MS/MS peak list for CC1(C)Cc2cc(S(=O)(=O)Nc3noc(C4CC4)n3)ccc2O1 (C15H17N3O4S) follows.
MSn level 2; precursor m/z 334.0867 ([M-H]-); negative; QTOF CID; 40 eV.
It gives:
#1 147.0817:29 = C10H11O-
#2 211.0436:100 = C10H11O3S-
#3 251.0499:14
CCS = 184.1
